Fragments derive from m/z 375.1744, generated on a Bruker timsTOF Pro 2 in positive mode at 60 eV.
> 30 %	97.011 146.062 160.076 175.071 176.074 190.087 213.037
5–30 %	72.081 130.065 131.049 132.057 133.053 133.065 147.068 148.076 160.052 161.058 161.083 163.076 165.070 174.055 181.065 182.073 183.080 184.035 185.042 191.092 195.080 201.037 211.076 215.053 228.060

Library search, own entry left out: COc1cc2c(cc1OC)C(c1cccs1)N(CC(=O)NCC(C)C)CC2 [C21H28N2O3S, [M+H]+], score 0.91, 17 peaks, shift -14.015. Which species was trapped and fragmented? [M+H]+. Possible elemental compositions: C15H21F3N6O2 (-1.8 ppm), C20H26N2O3S (+1.9 ppm), C14H27N6O2PS (+4.7 ppm), C20H23FN2O4 (+7.9 ppm), C16H22N8OS (+9.1 ppm); 90 CHNOPSFCl formulas within 10 ppm. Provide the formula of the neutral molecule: C20H26N2O3S. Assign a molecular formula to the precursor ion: C20H27N2O3S+. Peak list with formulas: 213.037 C13H9OS+; 190.087 C11H12NO2+; 160.076 C10H10NO+; 132.057 C9H8O+; 97.011 C5H5S+. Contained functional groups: amide, methoxy, tertiary amine, benzene ring, thiophene. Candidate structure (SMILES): CCCNC(=O)CN1CCc2cc(OC)c(OC)cc2C1c1cccs1.
